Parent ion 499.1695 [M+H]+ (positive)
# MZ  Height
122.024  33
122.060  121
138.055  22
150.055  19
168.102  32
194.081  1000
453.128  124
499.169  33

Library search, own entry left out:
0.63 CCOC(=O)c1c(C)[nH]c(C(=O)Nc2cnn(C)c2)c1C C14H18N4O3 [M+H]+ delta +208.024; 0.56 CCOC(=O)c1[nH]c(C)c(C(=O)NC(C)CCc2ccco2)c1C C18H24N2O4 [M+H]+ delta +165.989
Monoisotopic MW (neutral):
498.1627
Formula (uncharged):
C24H21F3N6O3
Formula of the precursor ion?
C24H22F3N6O3+
What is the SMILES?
CCOCCn1cc(C(=O)Nc2ccc(-n3nc(-c4cccnc4)cc3C(F)(F)F)cn2)ccc1=O
Instrument:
Orbitrap ID-X
Energy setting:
NCE 30
